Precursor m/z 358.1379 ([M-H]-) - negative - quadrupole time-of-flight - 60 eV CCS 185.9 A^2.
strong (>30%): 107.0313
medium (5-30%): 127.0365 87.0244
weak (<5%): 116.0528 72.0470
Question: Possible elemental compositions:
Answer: C19H19F2N3O2 (+1.8 ppm), C9H20F3N9OS (-3.3 ppm), C18H21N3O5 (-8.2 ppm), C17H27FNO2PS (-9.0 ppm), C9H23F2N9S2 (-9.5 ppm); 72 CHNOPSFCl formulas within 10 ppm
Question: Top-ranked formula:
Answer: C19H19F2N3O2
Question: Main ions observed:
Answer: 127.0365 C7H5F2-; 87.0244 C7H3-
Question: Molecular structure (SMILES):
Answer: Cc1cc(C(=O)NCC2CC(=O)N(C)C2c2ccncc2)c(F)cc1F
